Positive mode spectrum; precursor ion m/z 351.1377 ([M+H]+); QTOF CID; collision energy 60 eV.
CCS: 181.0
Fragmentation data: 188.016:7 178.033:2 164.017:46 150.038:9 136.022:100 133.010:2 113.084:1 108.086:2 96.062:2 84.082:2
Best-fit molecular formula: C17H22N2O4S. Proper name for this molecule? N-[(4-hydroxyoxan-4-yl)methyl]-N-methyl-2-(3-oxo-3,4-dihydro-2H-1,4-benzothiazin-2-yl)acetamide. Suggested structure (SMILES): CN(CC1(O)CCOCC1)C(=O)CC1Sc2ccccc2NC1=O.
